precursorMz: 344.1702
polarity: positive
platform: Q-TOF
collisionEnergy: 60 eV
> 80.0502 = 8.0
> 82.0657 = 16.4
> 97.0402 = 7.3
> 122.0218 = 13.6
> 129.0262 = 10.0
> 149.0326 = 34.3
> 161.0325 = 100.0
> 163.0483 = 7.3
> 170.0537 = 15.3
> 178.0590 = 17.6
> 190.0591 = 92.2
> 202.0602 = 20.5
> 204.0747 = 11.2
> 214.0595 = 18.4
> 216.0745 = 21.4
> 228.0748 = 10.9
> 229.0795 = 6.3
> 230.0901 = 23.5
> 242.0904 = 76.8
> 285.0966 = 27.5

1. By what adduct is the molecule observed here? [M+H]+
2. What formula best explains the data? C15H20F3N5O
3. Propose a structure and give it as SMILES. Cc1nc(N2CCC3C(C2)NC(=O)N3C(C)C)cc(C(F)(F)F)n1
